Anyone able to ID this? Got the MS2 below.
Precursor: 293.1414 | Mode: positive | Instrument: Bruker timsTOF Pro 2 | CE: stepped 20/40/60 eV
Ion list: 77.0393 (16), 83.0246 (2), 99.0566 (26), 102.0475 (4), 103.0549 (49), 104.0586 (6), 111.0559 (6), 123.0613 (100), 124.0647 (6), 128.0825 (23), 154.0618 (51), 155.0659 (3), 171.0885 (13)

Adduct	[M+H]+
Neutral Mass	292.1336
Fragments	171.0885 C6H11N4O2+, 154.0618 C6H8N3O2+, 128.0825 C5H10N3O+, 123.0613 C8H8F+, 99.0566 C4H7N2O+
Formula	C14H17FN4O2
Rdbe	8
Groups	urea; benzene ring; aryl fluoride
Smiles	N(CCc1nc(C)no1)C(=O)NC(C)c1ccc(F)cc1
